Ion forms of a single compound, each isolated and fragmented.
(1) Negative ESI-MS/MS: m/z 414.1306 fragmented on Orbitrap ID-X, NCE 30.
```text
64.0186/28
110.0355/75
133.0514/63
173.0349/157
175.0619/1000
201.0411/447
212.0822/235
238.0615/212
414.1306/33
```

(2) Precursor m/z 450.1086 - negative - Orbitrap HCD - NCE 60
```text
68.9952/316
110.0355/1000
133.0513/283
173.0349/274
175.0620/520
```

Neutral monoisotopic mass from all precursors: 415.1379 from 414.1306 as [M-H]-; 415.1392 from 450.1086 as [M+Cl]-.
Which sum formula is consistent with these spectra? C21H17N7O3. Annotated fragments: from the [M-H]- precursor, 238.0615 C13H8N3O2-, 212.0822 C12H10N3O-, 201.0411 C9H5N4O2-, 175.0619 C8H7N4O-, 133.0514 C6H5N4-. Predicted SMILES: Cc1c(C(=O)Nc2cccc(C(=O)Nc3ccncc3)c2)cnn1-c1ccc(=O)[nH]n1.
